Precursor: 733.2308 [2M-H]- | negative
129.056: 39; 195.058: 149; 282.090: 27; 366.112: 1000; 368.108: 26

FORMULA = C18H22ClNO5
SMILES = O=C(O)CC1CN(C(=O)C2(c3cccc(Cl)c3)CCOCC2)CCO1
INSTRUMENT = Bruker timsTOF Pro 2
COLLISION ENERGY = stepped 20/40/60 eV
CCS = 262.6
